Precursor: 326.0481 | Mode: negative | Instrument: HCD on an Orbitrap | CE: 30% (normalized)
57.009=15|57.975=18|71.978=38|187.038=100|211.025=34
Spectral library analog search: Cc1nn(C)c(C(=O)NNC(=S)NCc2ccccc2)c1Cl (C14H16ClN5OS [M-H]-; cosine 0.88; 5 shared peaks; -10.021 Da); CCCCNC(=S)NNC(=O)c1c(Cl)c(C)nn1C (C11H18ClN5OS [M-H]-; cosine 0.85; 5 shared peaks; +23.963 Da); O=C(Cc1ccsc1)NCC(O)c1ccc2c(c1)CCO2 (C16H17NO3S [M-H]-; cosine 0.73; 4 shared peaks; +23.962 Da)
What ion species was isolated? [M-H]-
Formulas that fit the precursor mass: C18H6FN5O (-0.8 ppm), C12H14ClN5O2S (-0.9 ppm), C13H6F5N5 (+3.2 ppm), C7H17ClF3N5S2 (-3.7 ppm), C15H12F3NO2S (+4.0 ppm); 42 CHNOPSFCl formulas within 5 ppm
Molecular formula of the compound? C12H14ClN5O2S
What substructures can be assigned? amide; furan; pyrazole; aryl chloride
2D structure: Cc1c(Cl)c(C(=O)NNC(=S)NCc2ccco2)nn1C
